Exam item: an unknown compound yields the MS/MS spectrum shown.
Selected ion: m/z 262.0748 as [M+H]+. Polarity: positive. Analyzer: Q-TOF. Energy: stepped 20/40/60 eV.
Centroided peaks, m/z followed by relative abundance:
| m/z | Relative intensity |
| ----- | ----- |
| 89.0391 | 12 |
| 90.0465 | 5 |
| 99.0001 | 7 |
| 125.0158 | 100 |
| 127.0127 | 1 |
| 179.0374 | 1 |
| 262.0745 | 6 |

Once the [M+H]+ adduct is accounted for, M = 262.0748 - 1.0073 = 261.0675 Da.
Of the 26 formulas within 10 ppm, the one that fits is C13H12ClN3O (+2.4 ppm, RDBE 9).
Assign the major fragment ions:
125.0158 C7H6Cl+, loss of C6H7N3O; chlorobenzyl
90.0465 C7H6+, loss of C6H7ClN3O
89.0391 C7H5+, loss of C6H8ClN3O
The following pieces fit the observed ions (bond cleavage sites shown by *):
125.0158 *Cc1ccccc1Cl
90.0465 *Cc1ccccc1*
89.0391 *Cc1ccccc1*
Answer: 5-{[(2-chlorophenyl)methyl]amino}-2-ethyl-1,3-oxazole-4-carbonitrile; C13H12ClN3O; N#Cc1nc(CC)oc1NCc1ccccc1Cl
